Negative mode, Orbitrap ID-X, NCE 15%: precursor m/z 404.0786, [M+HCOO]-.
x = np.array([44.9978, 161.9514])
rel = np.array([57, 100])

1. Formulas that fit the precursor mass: C15H19Cl2N3O3 (+0.1 ppm), C14H10F5N5O (-0.4 ppm), C14H13N7O3S (+0.9 ppm); 56 CHNOPSFCl formulas within 5 ppm
2. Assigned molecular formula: C15H19Cl2N3O3
3. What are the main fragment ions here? 161.9514 C5H2Cl2NO-
4. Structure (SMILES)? CN1CC(C(=O)NC(C)(C)COc2ncc(Cl)cc2Cl)CC1=O
